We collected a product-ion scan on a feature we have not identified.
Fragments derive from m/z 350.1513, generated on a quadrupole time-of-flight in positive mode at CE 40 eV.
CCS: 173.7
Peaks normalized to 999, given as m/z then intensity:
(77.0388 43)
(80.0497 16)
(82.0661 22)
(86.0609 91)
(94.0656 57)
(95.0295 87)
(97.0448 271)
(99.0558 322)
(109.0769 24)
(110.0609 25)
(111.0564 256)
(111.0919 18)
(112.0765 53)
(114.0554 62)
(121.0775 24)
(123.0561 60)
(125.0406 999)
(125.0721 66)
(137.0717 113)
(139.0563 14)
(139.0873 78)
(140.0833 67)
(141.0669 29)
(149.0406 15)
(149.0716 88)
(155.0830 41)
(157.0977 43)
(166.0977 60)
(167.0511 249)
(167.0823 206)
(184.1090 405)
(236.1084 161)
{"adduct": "[M+H]+", "formula": "C17H20FN3O4", "smiles": "C(=O)(CCOc1ccccc1F)NC1COCC1Oc1cnn(C)c1"}
